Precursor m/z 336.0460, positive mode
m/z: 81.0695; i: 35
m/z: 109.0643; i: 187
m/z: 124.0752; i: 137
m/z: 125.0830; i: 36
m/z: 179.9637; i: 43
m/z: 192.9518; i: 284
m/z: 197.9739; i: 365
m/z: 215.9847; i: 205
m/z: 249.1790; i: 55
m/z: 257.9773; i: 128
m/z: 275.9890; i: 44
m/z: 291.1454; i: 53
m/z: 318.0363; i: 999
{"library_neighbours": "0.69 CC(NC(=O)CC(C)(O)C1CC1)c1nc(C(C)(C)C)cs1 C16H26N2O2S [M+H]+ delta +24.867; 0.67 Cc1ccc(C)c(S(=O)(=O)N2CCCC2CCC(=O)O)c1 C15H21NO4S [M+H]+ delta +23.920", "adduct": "[M+H]+", "formula": "C13H15ClFNO4S", "fragments": "318.0363 C13H14ClFNO3S+; 192.9518 C6H3ClFO2S+; 109.0643 C7H9O+", "smiles": "O=C(O)CCC1CCCN1S(=O)(=O)c1cc(F)ccc1Cl", "instrument": "Orbitrap ID-X", "collision_energy": "NCE 20"}
